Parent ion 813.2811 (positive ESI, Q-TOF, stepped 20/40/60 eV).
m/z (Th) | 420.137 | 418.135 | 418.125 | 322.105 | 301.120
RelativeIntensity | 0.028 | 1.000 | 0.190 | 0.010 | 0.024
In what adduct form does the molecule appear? [2M+Na]+
Q: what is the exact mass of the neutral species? 395.1457
What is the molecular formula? C19H20F3N3O3
